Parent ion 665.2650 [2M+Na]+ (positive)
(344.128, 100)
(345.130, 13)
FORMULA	C17H20FNO4
RDBE	8
INSTRUMENT	Bruker timsTOF Pro 2
COLLISION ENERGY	20 eV
CCS	234.1
